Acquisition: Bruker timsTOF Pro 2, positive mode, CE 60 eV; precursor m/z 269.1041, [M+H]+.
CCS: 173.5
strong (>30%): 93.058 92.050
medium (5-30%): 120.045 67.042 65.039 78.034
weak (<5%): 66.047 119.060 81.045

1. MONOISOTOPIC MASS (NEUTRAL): 268.0960
2. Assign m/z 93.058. C6H7N+
3. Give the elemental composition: C14H12N4O2
4. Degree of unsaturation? 11
5. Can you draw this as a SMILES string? n1cccc(CC(=O)Nc2cnc3onc(C)c3c2)c1
6. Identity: N-{3-methyl-[1,2]oxazolo[5,4-b]pyridin-5-yl}-2-(pyridin-3-yl)acetamide
